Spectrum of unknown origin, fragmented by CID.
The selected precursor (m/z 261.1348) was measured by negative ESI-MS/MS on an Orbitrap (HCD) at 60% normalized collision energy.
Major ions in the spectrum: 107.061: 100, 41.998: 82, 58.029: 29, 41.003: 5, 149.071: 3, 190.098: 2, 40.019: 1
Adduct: [M-H]-
Formula: C13H18N4O2
Smiles: Cc1ncc(C(=O)NC2(CC(N)=O)CCC2)c(C)n1
